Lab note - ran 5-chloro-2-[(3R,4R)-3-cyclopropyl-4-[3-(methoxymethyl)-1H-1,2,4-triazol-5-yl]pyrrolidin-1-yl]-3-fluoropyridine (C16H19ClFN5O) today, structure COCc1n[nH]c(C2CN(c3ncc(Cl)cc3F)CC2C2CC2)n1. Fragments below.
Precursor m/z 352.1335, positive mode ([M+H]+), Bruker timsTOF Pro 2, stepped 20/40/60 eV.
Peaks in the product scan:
• 352.1337; 100
• 162.1030; 29
• 239.0749; 27
• 159.0125; 27
• 197.0280; 26
• 320.1078; 20
• 292.1016; 12
• 194.1293; 10
• 129.9859; 9
• 91.0547; 7
• 133.0640; 7
• 209.0284; 6
• 77.0395; 6
• 147.0798; 6
• 174.1032; 5
• 134.0970; 5
Collision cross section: 179.2
